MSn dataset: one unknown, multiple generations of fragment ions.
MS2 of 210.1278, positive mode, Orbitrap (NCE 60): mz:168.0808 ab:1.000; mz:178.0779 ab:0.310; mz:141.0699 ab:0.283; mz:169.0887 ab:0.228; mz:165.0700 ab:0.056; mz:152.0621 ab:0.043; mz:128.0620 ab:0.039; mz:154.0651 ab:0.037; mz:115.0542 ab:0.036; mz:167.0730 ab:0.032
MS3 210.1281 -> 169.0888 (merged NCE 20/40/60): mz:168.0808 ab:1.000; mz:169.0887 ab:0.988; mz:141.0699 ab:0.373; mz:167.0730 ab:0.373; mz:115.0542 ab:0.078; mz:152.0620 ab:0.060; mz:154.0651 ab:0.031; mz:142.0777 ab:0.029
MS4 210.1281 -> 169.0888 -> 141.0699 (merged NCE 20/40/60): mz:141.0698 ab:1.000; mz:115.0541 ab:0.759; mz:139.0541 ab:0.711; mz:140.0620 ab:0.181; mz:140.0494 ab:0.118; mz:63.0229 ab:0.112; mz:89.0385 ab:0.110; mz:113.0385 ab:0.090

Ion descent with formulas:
C15H16N+ -(C3H5)-> C12H11N+ -(CH2N)-> C11H9+
Give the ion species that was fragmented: [M+H]+. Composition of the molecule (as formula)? C15H15N. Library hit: Centanafadine. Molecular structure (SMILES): c1ccc2cc(C34CNCC3C4)ccc2c1.
